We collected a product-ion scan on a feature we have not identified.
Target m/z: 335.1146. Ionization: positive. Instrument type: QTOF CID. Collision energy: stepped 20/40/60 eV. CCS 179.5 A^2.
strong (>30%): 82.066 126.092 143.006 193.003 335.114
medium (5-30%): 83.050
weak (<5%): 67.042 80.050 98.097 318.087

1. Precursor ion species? [M+H]+
2. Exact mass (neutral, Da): 334.1060
3. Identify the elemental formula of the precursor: C15H19ClF3N2O+
4. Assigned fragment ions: 318.087 C15H16ClF3NO+, 193.003 C8H5ClF3+, 126.092 C7H12NO+, 83.050 C5H7O+, 82.066 C5H8N+
5. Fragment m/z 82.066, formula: C5H8N+
6. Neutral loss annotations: H3N (ammonia) to 318.087
7. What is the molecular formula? C15H18ClF3N2O
8. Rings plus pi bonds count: 6
9. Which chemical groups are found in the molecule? amide; secondary amine; benzene ring; piperidine; trifluoromethyl; aryl chloride
10. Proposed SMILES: O=C(CC1CCNCC1)NC(c1ccc(Cl)cc1)C(F)(F)F
